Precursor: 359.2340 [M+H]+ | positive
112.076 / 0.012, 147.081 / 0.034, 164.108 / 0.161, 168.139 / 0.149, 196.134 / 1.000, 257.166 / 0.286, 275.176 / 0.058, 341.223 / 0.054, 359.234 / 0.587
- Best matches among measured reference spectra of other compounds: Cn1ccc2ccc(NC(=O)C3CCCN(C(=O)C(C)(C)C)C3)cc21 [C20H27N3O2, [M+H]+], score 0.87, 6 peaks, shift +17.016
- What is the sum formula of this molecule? C21H30N2O3
- Annotated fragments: 341.223 C21H29N2O2+; 275.176 C16H23N2O2+; 257.166 C16H21N2O+; 196.134 C11H18NO2+; 168.139 C10H18NO+; 164.108 C10H14NO+; 147.081 C10H11O+
- In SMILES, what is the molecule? COc1cccc(C2(NC(=O)C3CCCN(C(=O)C(C)(C)C)C3)CC2)c1
- Which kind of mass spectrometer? Bruker timsTOF Pro 2
- Collision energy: 20 eV
- Collision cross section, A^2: 186.1
